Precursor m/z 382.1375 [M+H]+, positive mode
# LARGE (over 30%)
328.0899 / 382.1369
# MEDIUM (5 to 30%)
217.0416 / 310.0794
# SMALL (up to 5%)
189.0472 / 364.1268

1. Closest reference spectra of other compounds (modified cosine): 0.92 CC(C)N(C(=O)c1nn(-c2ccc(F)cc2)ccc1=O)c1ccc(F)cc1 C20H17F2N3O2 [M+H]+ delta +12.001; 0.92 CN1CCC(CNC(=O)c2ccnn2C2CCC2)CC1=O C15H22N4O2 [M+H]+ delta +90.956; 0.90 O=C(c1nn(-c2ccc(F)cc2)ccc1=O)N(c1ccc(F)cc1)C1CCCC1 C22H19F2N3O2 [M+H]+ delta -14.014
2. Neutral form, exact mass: 381.1289
3. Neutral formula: C21H17F2N3O2
4. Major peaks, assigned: 328.0899 C17H12F2N3O2+; 310.0794 C17H10F2N3O+; 217.0416 C11H6FN2O2+
5. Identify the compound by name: N-cyclobutyl-N,1-bis(4-fluorophenyl)-4-oxo-1,4-dihydropyridazine-3-carboxamide
6. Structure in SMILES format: O=C(c1nn(-c2ccc(F)cc2)ccc1=O)N(c1ccc(F)cc1)C1CCC1
7. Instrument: Bruker timsTOF Pro 2
8. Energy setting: 20 eV
9. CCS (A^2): 181.1
